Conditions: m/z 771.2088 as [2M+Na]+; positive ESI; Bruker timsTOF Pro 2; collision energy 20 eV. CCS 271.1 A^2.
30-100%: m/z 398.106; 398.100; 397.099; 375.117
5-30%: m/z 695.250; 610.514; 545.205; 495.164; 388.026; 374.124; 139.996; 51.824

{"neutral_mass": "374.1100", "precursor_ion": "C38H38F2N4NaO6S2+", "formula": "C19H19FN2O3S", "rdbe": "11", "groups": "lactam, sulfonamide, benzene ring, aryl fluoride", "smiles": "O=C1C(NS(=O)(=O)c2ccc3c(c2)CCC3)CCN1c1ccccc1F"}
